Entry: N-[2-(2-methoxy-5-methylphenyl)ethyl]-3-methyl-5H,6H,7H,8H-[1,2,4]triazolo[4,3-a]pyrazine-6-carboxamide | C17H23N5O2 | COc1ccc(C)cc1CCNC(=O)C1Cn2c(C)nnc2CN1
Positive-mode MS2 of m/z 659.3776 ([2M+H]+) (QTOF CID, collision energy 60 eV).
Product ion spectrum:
111.068 3, 119.085 3, 137.083 35, 149.096 50, 155.091 2, 166.123 8, 247.144 7, 330.193 100
